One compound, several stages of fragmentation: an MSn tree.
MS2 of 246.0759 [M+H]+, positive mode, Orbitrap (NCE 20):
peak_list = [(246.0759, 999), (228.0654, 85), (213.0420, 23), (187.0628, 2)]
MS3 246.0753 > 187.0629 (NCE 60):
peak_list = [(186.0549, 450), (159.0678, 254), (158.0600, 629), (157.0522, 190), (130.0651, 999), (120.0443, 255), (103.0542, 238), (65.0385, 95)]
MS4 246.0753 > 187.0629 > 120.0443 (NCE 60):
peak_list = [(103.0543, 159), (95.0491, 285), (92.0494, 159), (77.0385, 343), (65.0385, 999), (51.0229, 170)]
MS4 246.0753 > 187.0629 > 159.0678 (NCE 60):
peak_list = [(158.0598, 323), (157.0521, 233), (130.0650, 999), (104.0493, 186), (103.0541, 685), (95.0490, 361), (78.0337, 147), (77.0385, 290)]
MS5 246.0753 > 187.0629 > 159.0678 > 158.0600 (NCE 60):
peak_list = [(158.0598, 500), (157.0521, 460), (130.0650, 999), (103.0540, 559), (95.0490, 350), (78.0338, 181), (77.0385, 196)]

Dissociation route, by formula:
C13H12NO4+ -(C2H3O2)-> C11H9NO2+ -(CO)-> C10H9NO+ -(H)-> C10H8NO+
Q: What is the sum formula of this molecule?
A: C13H11NO4
Q: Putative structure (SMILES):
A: C(=O)(O)c1ccc(=O)n(-c2ccccc2OC)c1
